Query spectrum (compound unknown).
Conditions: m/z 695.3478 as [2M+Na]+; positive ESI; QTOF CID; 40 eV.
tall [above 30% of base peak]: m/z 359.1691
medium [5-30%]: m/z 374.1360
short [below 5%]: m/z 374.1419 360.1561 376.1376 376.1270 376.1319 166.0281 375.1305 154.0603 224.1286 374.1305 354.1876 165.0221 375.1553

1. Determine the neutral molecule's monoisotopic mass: 336.1798
2. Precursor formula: C32H48N8NaO8+
3. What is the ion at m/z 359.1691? C16H24N4NaO4+
4. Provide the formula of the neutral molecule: C16H24N4O4
5. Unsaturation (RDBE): 7
6. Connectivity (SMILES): COCCN1CC(C(=O)N2CCC(c3noc(C)n3)CC2)CC1=O
